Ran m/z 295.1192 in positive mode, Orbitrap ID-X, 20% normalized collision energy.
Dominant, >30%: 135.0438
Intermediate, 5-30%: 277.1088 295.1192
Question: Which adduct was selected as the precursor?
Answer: [M+H]+
Question: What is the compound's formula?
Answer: C16H14N4O2
Question: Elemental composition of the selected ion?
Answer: C16H15N4O2+
Question: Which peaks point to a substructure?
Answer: 135.0438 = methylenedioxybenzyl or methoxybenzoyl
Question: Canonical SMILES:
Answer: COc1ccccc1C(=O)Nc1cn[nH]c1-c1ccccn1
